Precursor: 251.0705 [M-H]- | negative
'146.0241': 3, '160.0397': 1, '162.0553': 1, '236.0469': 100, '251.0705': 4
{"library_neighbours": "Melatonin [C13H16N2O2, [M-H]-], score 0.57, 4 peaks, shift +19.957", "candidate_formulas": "C8H16N2O5S (-0.9 ppm), C6H10F2N6O3 (-1.9 ppm), C14H14F2S (-2.6 ppm), C16H12O3 (-3.4 ppm), C7H14FN4O3P (-3.9 ppm); 13 CHNOPSFCl formulas within 5 ppm", "formula": "C16H12O3", "fragments": "236.0469 C15H8O3-", "class": "Benzenoids > Indanes > Indanones", "groups": "ketone, methoxy, benzene ring", "smiles": "COc1ccc(C2C(=O)c3ccccc3C2=O)cc1", "name": "anisindione", "instrument": "Orbitrap ID-X", "collision_energy": "NCE 30%"}
